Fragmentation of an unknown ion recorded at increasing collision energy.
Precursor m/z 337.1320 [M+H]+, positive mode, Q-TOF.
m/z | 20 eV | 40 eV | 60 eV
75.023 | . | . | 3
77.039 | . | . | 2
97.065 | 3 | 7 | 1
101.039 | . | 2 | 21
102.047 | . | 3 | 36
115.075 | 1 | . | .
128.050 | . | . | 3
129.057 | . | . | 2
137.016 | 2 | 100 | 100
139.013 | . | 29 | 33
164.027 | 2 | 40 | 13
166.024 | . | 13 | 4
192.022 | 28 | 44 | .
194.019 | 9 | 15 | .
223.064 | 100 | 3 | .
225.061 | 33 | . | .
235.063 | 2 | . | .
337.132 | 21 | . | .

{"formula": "C17H21ClN2O3", "smiles": "CN(Cc1coc(-c2cccc(Cl)c2)n1)C1(CO)CCOCC1", "name": "[4-({[2-(3-chlorophenyl)-1,3-oxazol-4-yl]methyl}(methyl)amino)oxan-4-yl]methanol"}
